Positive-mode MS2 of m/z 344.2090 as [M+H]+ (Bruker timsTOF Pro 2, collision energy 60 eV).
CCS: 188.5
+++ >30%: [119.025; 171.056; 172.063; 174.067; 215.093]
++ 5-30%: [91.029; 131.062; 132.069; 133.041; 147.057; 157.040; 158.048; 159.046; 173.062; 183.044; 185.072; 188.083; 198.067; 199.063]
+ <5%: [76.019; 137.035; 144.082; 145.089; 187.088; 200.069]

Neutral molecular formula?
C18H25N5O2
Suggested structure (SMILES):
CCC1(CO)CCCN1C(=O)Nc1ccc(-n2nc(C)cc2C)nc1
Record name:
N-[6-(3,5-dimethyl-1H-pyrazol-1-yl)pyridin-3-yl]-2-ethyl-2-(hydroxymethyl)pyrrolidine-1-carboxamide
